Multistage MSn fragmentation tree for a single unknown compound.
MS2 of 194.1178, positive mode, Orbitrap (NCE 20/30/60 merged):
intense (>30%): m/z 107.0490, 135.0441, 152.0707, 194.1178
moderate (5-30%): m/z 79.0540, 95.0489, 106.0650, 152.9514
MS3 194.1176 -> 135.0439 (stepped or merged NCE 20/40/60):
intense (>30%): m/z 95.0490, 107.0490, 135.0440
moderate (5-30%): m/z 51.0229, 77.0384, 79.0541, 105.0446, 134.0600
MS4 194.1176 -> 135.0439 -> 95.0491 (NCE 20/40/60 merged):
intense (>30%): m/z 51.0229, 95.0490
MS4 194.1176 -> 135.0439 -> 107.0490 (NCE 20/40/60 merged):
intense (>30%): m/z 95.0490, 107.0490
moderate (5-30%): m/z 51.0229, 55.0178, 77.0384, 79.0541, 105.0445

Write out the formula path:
C11H16NO2+ -(C3H9N)-> C8H7O2+ -(C2O)-> C6H7O+
C11H16NO2+ -(C3H9N)-> C8H7O2+ -(CO)-> C7H7O+
{"adduct": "[M+H-H2O]+", "formula": "C11H17NO3", "class": "Benzenoids > Phenols > Benzenediols", "smiles": "CC(C)NCC(O)c1ccc(O)c(O)c1", "name": "Isoproterenol"}
